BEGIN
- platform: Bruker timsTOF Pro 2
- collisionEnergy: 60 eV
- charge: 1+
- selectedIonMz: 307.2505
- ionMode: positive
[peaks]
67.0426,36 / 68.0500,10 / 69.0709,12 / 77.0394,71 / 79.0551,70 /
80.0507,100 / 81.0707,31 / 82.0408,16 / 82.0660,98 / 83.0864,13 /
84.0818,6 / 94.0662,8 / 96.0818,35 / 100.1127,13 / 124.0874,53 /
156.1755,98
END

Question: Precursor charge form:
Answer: [M+H]+
Question: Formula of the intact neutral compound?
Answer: C17H30N4O
Question: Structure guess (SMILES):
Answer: CC(C)(C)C1CCCN(C(=O)CCCCc2c[nH]nn2)CC1
